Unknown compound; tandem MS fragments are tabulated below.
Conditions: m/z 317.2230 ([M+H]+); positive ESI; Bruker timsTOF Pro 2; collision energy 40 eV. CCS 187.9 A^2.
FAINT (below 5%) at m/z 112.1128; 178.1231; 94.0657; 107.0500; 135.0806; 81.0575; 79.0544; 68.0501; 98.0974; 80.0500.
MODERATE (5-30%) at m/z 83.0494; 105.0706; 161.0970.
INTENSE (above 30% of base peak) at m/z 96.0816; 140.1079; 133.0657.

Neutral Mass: 316.2151
Precursor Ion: C19H29N2O2+
Fragments: 140.1079 C8H14NO+, 133.0657 C9H9O+, 105.0706 C8H9+, 96.0816 C6H10N+, 83.0494 C5H7O+
Formula: C19H28N2O2
Rdbe: 7
Groups: amide, tertiary amine, benzene ring, piperidine
Smiles: CCOc1ccc(C2CC2NC(=O)CC2CCN(C)CC2)cc1
